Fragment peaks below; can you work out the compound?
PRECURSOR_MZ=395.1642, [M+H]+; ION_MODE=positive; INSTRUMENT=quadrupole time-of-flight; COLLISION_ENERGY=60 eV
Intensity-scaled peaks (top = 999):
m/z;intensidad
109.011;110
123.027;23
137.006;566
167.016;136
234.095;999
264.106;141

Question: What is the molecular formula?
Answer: C19H26N2O5S
Question: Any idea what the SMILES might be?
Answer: O=C(OCC1CCCCN1C(=O)c1cc2c(s1)CCOC2)N1CCOCC1
